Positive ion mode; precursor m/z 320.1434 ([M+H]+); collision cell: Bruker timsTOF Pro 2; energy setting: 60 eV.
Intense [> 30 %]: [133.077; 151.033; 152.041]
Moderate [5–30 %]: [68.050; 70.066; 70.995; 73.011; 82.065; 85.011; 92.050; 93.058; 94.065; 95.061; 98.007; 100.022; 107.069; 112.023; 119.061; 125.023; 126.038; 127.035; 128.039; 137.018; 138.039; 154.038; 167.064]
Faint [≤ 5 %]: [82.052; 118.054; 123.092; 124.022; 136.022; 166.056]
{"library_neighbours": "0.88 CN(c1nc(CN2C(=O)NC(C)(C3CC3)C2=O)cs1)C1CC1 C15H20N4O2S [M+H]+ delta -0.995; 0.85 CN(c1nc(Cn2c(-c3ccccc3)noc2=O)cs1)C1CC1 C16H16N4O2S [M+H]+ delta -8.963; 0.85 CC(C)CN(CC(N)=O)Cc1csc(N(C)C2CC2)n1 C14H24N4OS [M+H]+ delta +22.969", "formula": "C16H21N3O2S", "fragments": "167.064 C8H11N2S+; 152.041 C7H8N2S+; 151.033 C7H7N2S+; 100.022 C4H6NS+; 98.007 C4H4NS+; 94.065 C6H8N+; 93.058 C6H7N+; 70.066 C4H8N+", "groups": "imide; thiazole", "smiles": "C1CC1N(C)c1nc(CN2C(=O)CC3(CCCC3)C2=O)cs1"}
